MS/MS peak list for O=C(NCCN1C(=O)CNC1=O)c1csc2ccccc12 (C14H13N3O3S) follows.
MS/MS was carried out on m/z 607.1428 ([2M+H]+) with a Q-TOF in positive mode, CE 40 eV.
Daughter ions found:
intense (> 30 %)	161.006 [C9H5OS+], 304.075 [C14H14N3O3S+]
moderate (5–30 %)	214.992, 126.067 [C5H8N3O+], 256.006 [C13H6NO3S+]
faint (≤ 5 %)	181.097
